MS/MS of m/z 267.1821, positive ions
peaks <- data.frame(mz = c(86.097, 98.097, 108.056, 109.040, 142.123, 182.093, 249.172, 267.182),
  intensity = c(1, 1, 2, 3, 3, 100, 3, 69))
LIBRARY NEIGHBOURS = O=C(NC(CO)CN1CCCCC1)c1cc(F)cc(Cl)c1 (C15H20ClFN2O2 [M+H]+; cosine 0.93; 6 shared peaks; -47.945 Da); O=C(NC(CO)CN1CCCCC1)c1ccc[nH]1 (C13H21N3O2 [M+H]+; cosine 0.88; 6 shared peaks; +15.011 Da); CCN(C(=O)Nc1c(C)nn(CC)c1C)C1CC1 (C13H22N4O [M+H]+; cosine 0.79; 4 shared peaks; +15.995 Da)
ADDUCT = [M+H]+
FORMULA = C13H22N4O2
GROUPS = amide, alcohol, tertiary amine, piperidine, pyrazole
SMILES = Cn1cc(C(=O)NC(CO)CN2CCCCC2)cn1
INSTRUMENT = Bruker timsTOF Pro 2
COLLISION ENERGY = 20 eV
CCS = 163.7
